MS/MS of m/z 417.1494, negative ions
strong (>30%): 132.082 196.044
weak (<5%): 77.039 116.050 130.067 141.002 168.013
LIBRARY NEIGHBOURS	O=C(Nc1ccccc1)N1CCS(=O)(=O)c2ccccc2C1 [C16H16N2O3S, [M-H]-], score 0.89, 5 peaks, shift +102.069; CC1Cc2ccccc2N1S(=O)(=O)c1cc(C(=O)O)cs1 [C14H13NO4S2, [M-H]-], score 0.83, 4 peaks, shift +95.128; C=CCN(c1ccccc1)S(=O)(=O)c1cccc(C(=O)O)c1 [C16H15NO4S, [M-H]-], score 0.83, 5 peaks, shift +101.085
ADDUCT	[M+HCOO]-
NEUTRAL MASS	372.1508
CANDIDATE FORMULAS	C11H26FN6O3PS (+0.9 ppm), C20H24N2O3S (+1.2 ppm), C20H27ClF2S (+5.9 ppm), C13H25FN2O9 (-8.6 ppm); 95 CHNOPSFCl formulas within 10 ppm
FORMULA	C20H24N2O3S
FRAGMENTS	196.044 C9H10NO2S-; 132.082 C9H10N-; 130.067 C9H8N-
SMILES	C(Cc1ccccc1)C(C)NC(=O)N1CCS(=O)(=O)c2ccccc2C1
INSTRUMENT	Bruker timsTOF Pro 2
COLLISION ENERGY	40 eV
CCS	195.4
